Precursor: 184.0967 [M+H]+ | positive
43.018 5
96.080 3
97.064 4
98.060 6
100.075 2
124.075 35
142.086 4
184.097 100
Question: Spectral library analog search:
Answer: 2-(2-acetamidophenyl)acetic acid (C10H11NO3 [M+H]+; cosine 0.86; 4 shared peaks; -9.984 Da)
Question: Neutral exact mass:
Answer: 183.0895
Question: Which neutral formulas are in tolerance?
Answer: C7H15F2NS (+0.5 ppm), C9H13NO3 (-0.7 ppm), C4H14ClN5O (+4.0 ppm)
Question: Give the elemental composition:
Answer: C9H13NO3
Question: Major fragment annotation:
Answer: 142.086 C7H12NO2+, 124.075 C7H10NO+, 98.060 C5H8NO+, 43.018 C2H3O+
Question: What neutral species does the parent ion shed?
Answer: C2H4O2 (acetic acid) to 124.075
Question: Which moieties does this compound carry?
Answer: carboxylic acid
Question: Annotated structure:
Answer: Cc1noc(C)c1C(C)CC(=O)O
Question: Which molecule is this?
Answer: 3-(dimethyl-1,2-oxazol-4-yl)butanoic acid
Question: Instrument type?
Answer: Orbitrap ID-X
Question: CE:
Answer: NCE 20
